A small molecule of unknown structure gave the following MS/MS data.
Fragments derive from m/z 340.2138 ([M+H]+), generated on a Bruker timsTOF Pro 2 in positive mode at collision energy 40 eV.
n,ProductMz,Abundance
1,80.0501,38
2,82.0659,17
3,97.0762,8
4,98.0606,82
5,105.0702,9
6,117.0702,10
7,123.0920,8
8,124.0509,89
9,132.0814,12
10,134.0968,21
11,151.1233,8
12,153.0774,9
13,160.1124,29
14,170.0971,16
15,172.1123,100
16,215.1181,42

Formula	C19H25N5O
Smiles	c1cccc2c1CN(C1CCN(C(=O)c3cn(CC)nn3)CC1)CC2
